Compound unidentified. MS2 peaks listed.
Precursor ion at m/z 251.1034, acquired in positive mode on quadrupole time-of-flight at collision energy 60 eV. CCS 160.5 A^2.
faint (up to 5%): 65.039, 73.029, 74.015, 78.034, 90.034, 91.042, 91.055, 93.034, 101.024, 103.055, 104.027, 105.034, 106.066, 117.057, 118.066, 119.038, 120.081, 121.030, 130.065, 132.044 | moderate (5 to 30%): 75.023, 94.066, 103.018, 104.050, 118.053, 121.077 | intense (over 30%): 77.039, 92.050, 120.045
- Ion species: [M+H]+
- What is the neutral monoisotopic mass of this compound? 250.0954
- Assign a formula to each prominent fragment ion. 120.045 C7H6NO+; 103.018 C7H3O+; 94.066 C6H8N+; 92.050 C6H6N+; 77.039 C6H5+
- Which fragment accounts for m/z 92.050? C6H6N+
- So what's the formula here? C12H14N2O4
- Unsaturation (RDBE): 7
- What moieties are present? carboxylic acid; amide; benzene ring
- Compound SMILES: CNC(=O)c1ccc(NC(=O)CCC(=O)O)cc1
